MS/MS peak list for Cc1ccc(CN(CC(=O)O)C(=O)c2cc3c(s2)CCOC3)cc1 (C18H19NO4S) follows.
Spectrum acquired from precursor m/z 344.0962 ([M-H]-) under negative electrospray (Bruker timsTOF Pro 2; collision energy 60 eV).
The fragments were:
109.012 (100, C6H5S-), 123.028 (7, C7H7S-), 139.022 (12, C7H7OS-), 211.058 (3), 213.075 (3)
